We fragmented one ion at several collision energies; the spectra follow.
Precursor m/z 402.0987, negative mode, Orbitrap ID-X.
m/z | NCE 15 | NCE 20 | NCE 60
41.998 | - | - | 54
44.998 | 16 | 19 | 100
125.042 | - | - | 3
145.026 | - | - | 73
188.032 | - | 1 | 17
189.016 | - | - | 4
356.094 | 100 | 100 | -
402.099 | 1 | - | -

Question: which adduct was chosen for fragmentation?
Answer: [M+HCOO]-
Question: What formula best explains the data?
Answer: C17H18F3NO2S
Question: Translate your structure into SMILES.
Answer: O=C(NCCC(CCO)c1ccsc1)c1cccc(C(F)(F)F)c1
Question: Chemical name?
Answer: N-[5-hydroxy-3-(thiophen-3-yl)pentyl]-3-(trifluoromethyl)benzamide
